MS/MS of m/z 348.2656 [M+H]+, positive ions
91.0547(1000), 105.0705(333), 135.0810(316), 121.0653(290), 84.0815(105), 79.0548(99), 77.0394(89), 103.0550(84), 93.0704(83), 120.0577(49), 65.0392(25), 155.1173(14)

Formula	C20H33N3O2
Groups	methoxy, tertiary amine, urea, benzene ring, pyrrolidine
Name	3-[(dimethylamino)methyl]-N-[1-(2-methoxyphenyl)-2,2-dimethylpropyl]pyrrolidine-1-carboxamide
Smiles	COc1ccccc1C(NC(=O)N1CCC(CN(C)C)C1)C(C)(C)C
Instrument	Bruker timsTOF Pro 2
Collision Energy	60 eV
Ccs	182.3
